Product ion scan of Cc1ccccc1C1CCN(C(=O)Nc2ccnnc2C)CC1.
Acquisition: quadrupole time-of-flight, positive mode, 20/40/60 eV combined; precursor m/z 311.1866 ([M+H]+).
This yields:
91.0549 5 C7H7+
105.0708 40 C8H9+
111.0562 8 C5H7N2O+
117.0706 9 C9H9+
129.0708 10 C10H9+
131.0862 15 C10H11+
136.0515 100 C6H6N3O+
144.0942 9 C11H12+
159.1177 20 C12H15+
176.1444 67 C12H18N+
202.1238 14 C13H16NO+
311.1877 42 C18H23N4O+
CCS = 185.4
